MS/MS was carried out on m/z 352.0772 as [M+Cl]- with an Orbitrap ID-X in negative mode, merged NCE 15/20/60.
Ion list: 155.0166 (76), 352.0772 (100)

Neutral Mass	317.1086
Precursor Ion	C17H19ClNO3S-
Formula	C17H19NO3S
Rdbe	9
Groups	amide; sulfone; benzene ring
Name	N-phenyl-4-tosylbutanamide
Smiles	S(=O)(=O)(CCCC(=O)Nc1ccccc1)c1ccc(C)cc1
